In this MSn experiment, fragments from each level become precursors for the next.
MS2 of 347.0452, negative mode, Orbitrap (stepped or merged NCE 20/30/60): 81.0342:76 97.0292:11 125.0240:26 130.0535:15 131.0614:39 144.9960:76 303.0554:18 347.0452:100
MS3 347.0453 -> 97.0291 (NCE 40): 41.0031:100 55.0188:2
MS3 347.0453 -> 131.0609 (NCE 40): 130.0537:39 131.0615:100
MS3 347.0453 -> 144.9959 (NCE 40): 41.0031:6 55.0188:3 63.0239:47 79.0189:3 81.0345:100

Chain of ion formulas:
C14H11N4O5S- -(C9H6N4O3S)-> C5H5O2-
C14H11N4O5S- -(C9H6N4O2)-> C5H5O3S-
Which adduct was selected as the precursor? [M-H]-
What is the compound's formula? C14H12N4O5S
Compound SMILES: Cc1oc(C(=O)O)cc1S(=O)(=O)Nc1ccccc1-n1ccnn1
